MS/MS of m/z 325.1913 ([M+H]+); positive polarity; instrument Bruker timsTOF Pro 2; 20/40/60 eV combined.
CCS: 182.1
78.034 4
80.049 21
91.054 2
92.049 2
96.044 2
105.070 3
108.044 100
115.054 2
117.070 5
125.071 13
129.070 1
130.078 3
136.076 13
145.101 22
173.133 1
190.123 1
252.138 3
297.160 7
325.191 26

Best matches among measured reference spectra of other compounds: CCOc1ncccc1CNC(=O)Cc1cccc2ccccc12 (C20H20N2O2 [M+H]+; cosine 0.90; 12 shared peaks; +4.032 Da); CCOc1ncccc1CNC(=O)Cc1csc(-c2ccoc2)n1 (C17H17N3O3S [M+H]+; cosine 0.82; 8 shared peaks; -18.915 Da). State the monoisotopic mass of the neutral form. 324.1838. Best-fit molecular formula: C20H24N2O2. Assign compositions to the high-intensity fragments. 297.160 C18H21N2O2+, 145.101 C11H13+, 136.076 C8H10NO+, 125.071 C6H9N2O+, 117.070 C9H9+, 108.044 C6H6NO+, 80.049 C5H6N+, 78.034 C5H4N+. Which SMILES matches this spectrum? CCOc1ncccc1CNC(=O)Cc1ccc2c(c1)CCCC2.
